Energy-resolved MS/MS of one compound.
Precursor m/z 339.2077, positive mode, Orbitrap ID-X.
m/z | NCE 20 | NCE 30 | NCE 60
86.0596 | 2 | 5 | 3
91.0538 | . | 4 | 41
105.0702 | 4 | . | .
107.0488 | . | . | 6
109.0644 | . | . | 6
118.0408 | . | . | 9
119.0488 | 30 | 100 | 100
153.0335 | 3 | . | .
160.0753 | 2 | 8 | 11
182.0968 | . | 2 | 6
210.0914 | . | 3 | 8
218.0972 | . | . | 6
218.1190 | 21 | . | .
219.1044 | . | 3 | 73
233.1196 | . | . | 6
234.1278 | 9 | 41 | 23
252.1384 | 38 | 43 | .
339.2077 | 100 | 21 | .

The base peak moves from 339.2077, C21H27N2O2+, at the lowest energy to 119.0488, C8H7O+, at the highest.
adduct: [M+H]+
fragments: 252.1384 C17H18NO+, 234.1278 C17H16N+, 219.1044 C16H13N+, 160.0753 C10H10NO+, 119.0488 C8H7O+, 91.0538 C7H7+
formula: C21H26N2O2
name: N-(2-isopropylphenyl)-4-(4-morpholinylmethyl)benzamide
smiles: C1COCCN1Cc1ccc(C(=O)Nc2ccccc2C(C)C)cc1
